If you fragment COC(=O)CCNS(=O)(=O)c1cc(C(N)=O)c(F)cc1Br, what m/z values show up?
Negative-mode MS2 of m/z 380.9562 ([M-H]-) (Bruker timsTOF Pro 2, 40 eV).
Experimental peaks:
high: 78.919 251.914. mid: 79.981 158.991 171.987 263.914. low: 77.966 94.983 108.028 118.029 135.025 166.016 178.031 178.036 236.902.
Ion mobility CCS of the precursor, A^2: 169.5
